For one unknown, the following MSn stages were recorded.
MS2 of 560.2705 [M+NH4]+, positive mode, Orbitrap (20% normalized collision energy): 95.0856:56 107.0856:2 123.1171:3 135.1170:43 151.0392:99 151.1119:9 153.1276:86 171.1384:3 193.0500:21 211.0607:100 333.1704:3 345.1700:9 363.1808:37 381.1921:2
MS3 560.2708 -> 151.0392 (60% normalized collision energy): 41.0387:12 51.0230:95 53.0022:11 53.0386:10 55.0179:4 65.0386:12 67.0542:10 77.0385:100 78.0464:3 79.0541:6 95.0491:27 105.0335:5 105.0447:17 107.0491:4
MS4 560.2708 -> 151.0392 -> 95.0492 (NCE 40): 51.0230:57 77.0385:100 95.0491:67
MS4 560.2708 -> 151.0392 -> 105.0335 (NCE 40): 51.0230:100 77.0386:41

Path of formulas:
C26H42NO12+ -(C18H35NO9)-> C8H7O3+ -(C2O2)-> C6H7O+
C26H42NO12+ -(C18H35NO9)-> C8H7O3+ -(CH2O2)-> C7H5O+
{"formula": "C26H38O12", "np_class": "Terpenoids > Monoterpenoids > Secoiridoid monoterpenoids", "smiles": "CC=C1C(OC2OC(CO)C(O)C(O)C2O)OC=C2C(=O)OC3CC(C(C)CO)C(COC(=O)CC21)C3C", "name": "Jasminin"}
